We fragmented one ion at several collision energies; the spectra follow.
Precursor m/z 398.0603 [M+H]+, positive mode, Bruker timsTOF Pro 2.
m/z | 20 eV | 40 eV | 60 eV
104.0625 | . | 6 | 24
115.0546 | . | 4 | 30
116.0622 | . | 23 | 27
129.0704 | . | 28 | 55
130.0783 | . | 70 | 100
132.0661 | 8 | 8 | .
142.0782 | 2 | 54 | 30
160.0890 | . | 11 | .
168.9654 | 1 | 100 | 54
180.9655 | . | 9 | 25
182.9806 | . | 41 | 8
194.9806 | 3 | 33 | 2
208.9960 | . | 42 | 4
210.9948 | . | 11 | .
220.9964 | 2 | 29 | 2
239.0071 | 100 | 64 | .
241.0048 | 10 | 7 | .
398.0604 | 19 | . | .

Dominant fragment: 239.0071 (C11H12BrO+) at low energy, 130.0783 (C10H10+) at high energy.
Annotate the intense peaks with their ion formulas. 239.0071 C11H12BrO+; 220.9964 C11H10Br+; 208.9960 C10H10Br+; 194.9806 C9H8Br+; 182.9806 C8H8Br+; 180.9655 C8H6Br+; 168.9654 C7H6Br+; 160.0890 C11H12O+
Which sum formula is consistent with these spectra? C17H20BrNO5
Structure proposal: c1ccc(C2(C(=O)N3CCOC(C(=O)O)C3)CCOCC2)cc1Br
